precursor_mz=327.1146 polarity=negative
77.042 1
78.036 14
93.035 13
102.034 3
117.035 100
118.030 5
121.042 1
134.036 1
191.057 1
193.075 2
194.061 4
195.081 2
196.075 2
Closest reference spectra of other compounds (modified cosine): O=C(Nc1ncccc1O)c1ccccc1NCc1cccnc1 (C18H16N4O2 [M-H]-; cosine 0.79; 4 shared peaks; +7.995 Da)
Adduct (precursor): [M-H]-
Chemical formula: C21H16N2O2
MS2 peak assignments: 118.030 C7H4NO-, 117.035 C8H5O-, 78.036 C5H4N-
How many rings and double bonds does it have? 15
Give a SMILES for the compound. O=C(NC(c1ccccc1)c1cc2ccccc2o1)c1ccncc1
Instrument: Bruker timsTOF Pro 2
Which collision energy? 60 eV
CCS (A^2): 186.0
